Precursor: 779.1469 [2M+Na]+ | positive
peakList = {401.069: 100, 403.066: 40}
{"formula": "C18H16ClFN2O4", "instrument": "Bruker timsTOF Pro 2", "collision_energy": "20/40/60 eV combined", "ccs": "267.4"}
